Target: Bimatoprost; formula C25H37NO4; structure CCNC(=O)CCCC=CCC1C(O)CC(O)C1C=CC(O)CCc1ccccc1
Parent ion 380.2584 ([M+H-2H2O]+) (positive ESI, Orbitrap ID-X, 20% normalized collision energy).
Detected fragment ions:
46.065 100
91.054 26
105.070 16
114.091 16
117.070 29
128.107 15
131.085 43
143.085 13
158.117 13
171.117 13
187.112 17
207.117 11
213.127 13
275.181 28
317.190 21
362.248 31
